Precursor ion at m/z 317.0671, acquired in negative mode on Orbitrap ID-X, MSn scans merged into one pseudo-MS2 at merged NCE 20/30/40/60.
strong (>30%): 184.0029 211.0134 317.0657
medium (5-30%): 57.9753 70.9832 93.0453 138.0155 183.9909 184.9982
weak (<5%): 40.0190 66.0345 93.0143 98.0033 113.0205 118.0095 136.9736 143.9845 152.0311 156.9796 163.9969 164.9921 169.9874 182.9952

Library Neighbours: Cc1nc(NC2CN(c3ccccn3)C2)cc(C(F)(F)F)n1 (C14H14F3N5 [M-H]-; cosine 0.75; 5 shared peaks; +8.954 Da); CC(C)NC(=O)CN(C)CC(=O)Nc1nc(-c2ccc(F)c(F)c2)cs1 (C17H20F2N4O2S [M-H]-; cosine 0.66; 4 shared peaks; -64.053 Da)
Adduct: [M-H]-
Candidate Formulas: C11H11N8O2P (+0.4 ppm), C10H20Cl2N2O5 (-1.7 ppm), C15H12F2N4S (-2.2 ppm), C15H9F3N4O (+4.8 ppm); 38 CHNOPSFCl formulas within 5 ppm
Formula: C15H12F2N4S
Fragments: 211.0134 C9H5F2N2S-; 184.9982 C7H3F2N2S-; 184.0029 C8H4F2NS-; 183.9909 C7H2F2N2S-; 169.9874 C7H2F2NS-; 93.0453 C5H5N2-
Smiles: Fc1cc(F)c2nc(NC3CN(c4ccccn4)C3)sc2c1
